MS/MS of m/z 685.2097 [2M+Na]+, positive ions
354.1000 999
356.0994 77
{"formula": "C15H17N5O2S", "instrument": "Bruker timsTOF Pro 2", "collision_energy": "stepped 20/40/60 eV", "ccs": "264.5"}
